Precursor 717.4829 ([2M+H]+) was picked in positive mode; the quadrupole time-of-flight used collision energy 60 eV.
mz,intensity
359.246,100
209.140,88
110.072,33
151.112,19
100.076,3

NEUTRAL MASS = 358.2369
FORMULA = C20H30N4O2
FRAGMENTS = 359.246 C20H31N4O2+, 209.140 C10H17N4O+, 151.112 C10H15O+, 110.072 C5H8N3+
SMILES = COC1CC(c2nnc3n2CCC3)N(C(=O)C=C2CCC(C)(C)CC2)C1
